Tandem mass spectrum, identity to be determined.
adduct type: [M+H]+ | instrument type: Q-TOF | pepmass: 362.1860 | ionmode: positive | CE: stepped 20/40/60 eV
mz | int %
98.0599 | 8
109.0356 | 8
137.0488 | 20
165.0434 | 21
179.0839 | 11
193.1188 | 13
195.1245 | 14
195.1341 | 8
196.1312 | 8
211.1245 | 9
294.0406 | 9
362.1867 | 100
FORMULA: C22H23N3O2
SMILES: O=C(CCc1ccccc1O)N1CCN(c2cncc3ccccc23)CC1
